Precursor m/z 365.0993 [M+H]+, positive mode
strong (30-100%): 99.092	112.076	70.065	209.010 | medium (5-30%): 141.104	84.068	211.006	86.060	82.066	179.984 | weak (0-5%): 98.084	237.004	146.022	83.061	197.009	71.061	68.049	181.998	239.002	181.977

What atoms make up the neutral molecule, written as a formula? C14H16ClF3N4O2. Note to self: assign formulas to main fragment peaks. 141.104 C7H13N2O+, 112.076 C6H10NO+, 99.092 C5H11N2+, 98.084 C5H10N2+, 86.060 C4H8NO+, 84.068 C4H8N2+, 82.066 C5H8N+, 70.065 C4H8N+. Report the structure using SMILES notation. CC(=O)N1CCN(CC(=O)Nc2ncc(C(F)(F)F)cc2Cl)CC1. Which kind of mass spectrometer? Bruker timsTOF Pro 2. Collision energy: 60 eV. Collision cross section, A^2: 185.2.
